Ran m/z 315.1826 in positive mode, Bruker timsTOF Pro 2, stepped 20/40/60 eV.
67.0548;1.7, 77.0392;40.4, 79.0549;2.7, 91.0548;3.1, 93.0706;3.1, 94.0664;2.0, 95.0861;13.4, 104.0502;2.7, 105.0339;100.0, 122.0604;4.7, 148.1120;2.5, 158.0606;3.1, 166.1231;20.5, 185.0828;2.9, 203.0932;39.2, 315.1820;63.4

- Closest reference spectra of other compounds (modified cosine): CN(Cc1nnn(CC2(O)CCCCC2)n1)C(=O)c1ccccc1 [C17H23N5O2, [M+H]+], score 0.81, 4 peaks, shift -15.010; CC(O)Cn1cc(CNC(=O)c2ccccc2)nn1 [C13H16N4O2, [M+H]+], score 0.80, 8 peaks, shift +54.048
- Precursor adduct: [M+H]+
- Uncharged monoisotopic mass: 314.1743
- Possible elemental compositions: C10H22N10S (+1.2 ppm), C8H24FN8O2P (+3.0 ppm), C17H22N4O2 (+3.3 ppm); 27 CHNOPSFCl formulas within 10 ppm
- State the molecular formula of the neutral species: C17H22N4O2
- Assign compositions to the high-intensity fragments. 203.0932 C10H11N4O+, 105.0339 C7H5O+, 77.0392 C6H5+
- What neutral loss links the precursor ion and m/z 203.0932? C7H12O
- SMILES: C1CCCCC(O)C1n1cc(CNC(=O)c2ccccc2)nn1
